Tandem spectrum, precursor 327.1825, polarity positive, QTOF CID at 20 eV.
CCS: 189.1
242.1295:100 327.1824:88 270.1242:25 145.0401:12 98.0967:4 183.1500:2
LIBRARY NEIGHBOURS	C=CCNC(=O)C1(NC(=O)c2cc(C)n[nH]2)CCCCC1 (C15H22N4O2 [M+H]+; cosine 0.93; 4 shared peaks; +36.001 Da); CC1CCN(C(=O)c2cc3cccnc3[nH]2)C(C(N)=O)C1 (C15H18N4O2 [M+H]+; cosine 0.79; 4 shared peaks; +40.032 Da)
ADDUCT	[M+H]+
NEUTRAL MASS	326.1743
FORMULA	C18H22N4O2
PRECURSOR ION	C18H23N4O2+
FRAGMENTS	270.1242 C15H16N3O2+; 242.1295 C14H16N3O+; 145.0401 C8H5N2O+; 98.0967 C6H12N+
RDBE	10
SMILES	c1[nH]c2ncccc2c1C(=O)NC1(C(=O)NCC=C)CCCCC1
NAME	N-{1-[(prop-2-en-1-yl)carbamoyl]cyclohexyl}-1H-pyrrolo[2,3-b]pyridine-3-carboxamide
